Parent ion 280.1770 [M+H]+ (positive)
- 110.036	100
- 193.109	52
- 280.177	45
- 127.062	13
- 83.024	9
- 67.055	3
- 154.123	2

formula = C13H21N5O2
fragments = 193.109 C9H13N4O+; 127.062 C4H7N4O+; 110.036 C4H4N3O+; 67.055 C5H7+
smiles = c1(C(=O)NC2CCCC2N2CCC(O)C2)cnn(C)n1
instrument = Bruker timsTOF Pro 2
collision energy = stepped 20/40/60 eV
ccs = 166.1
